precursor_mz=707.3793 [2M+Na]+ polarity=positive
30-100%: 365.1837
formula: C20H26N2O3
fragments: 365.1837 C20H26N2NaO3+
instrument: Bruker timsTOF Pro 2
collision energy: 20 eV
ccs: 266.1
